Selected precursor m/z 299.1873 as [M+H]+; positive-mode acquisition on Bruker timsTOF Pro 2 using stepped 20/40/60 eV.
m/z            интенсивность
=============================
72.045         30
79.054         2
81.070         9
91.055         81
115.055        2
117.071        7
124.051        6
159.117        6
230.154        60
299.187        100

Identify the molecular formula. C17H22N4O
Assigned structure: O=C(CCn1cncn1)NCC1(c2ccccc2)CCCC1
